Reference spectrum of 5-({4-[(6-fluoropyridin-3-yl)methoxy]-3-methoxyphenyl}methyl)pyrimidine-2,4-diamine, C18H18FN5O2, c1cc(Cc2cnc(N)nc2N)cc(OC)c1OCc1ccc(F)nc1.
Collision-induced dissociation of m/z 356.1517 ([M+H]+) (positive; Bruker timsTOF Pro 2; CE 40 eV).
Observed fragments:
big peaks: [245.104]
mid-size peaks: [217.109	123.067	216.101]
